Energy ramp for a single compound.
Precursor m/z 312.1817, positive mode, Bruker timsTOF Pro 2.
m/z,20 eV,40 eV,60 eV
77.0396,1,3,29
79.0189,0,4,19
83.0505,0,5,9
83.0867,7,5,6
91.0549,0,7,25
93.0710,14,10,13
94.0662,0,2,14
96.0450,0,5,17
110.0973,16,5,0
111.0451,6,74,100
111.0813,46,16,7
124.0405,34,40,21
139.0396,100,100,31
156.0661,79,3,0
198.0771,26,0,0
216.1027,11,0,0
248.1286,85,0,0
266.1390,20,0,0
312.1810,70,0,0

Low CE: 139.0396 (C7H7O3+) most intense. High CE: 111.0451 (C6H7O2+) most intense.
Q: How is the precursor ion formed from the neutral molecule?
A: [M+H]+
Q: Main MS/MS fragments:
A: 266.1390 C14H20NO4+; 248.1286 C14H18NO3+; 216.1027 C13H14NO2+; 198.0771 C9H12NO4+; 156.0661 C7H10NO3+; 139.0396 C7H7O3+; 124.0405 C6H6NO2+; 111.0813 C7H11O+
Q: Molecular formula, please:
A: C16H25NO5
Q: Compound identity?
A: N-[3-ethoxy-1-(hydroxymethyl)-2,2-dimethylcyclobutyl]-5-(methoxymethyl)furan-2-carboxamide
Q: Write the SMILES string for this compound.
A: O(C)Cc1ccc(C(=O)NC2(CO)CC(OCC)C2(C)C)o1
